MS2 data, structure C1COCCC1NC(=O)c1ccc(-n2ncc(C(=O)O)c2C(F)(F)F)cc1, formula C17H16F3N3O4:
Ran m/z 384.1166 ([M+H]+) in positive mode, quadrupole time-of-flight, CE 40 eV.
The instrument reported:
strong (>30%): 283.0331
medium (5-30%): 255.0381
weak (<5%): 235.0318 300.0593
